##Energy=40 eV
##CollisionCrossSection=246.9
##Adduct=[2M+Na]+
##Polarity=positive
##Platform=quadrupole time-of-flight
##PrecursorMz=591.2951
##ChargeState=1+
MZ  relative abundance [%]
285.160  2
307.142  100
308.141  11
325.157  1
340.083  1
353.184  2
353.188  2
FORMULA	C17H20N2O2
FRAGMENTS	307.142 C17H20N2NaO2+
